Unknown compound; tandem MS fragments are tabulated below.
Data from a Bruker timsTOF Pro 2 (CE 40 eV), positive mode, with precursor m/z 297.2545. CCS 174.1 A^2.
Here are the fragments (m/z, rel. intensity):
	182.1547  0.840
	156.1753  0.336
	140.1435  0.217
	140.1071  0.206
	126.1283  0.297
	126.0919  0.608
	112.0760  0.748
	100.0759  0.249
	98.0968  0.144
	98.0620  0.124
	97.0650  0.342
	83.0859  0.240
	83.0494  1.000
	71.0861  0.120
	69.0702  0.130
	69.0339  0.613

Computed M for [M+H]+: 297.2545 - 1.0073 = 296.2472
Against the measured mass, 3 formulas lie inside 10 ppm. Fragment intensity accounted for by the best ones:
C17H32N2O2 +2.9 ppm, 98%
C10H29FN8O +8.1 ppm, 7%
C12H30F2N6 -9.4 ppm, 7%
With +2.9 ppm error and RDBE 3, C17H32N2O2 fits the fragments better than the alternatives.
Reading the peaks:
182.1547 C11H20NO+, loss of C6H13NO
156.1753 C10H22N+, loss of C7H11NO2
126.1283 C8H16N+, loss of C9H17NO2
126.0919 C7H12NO+, loss of C10H21NO
112.0760 C6H10NO+, loss of C11H23NO
100.0759 C5H10NO+, loss of C12H23NO
97.0650 C6H9O+, loss of C11H24N2O
83.0494 C5H7O+, loss of C12H26N2O
69.0339 C4H5O+, loss of C13H28N2O
Parts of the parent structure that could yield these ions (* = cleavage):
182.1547 *C(=O)N1CCC(C)(C)CC(C)(C)C1
156.1753 *N1CCC(C)(C)CC(C)(C)C1
112.0760 *NC1CCOCC1C
100.0759 *NC1CCOCC1*
Compound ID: 3,3,5,5-tetramethyl-N-(3-methyloxan-4-yl)azepane-1-carboxamide; molecular formula C17H32N2O2; SMILES CC1COCCC1NC(=O)N1CCC(C)(C)CC(C)(C)C1
